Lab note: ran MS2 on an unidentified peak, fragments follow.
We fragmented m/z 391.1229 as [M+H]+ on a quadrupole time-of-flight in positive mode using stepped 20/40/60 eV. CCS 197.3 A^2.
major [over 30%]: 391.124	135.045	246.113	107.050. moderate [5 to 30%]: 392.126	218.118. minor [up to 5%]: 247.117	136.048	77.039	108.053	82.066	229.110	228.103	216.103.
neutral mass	390.1146
precursor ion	C20H21ClFN2O3+
fragments	246.113 C14H16NO3+
formula	C20H20ClFN2O3
rdbe	11
groups	carboxylic acid, amide, tertiary amine, benzene ring, piperidine, aryl fluoride, aryl chloride
smiles	O=C(O)c1ccc(CN2CCC(C(=O)Nc3ccc(F)c(Cl)c3)CC2)cc1
name	4-({4-[(3-chloro-4-fluorophenyl)carbamoyl]piperidin-1-yl}methyl)benzoic acid
